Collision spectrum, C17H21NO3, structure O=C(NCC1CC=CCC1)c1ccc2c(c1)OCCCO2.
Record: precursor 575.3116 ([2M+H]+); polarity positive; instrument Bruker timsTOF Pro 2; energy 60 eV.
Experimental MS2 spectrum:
strong (>30%): 177.0551 [C10H9O3+]
medium (5-30%): 95.0867 [C7H11+] 151.0736 [C9H11O2+] 288.1588 [C17H22NO3+]
weak (<5%): 94.0764 [C7H10+] 194.0794 [C10H12NO3+] 196.0900 [C14H12O+]
CCS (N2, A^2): 244.2
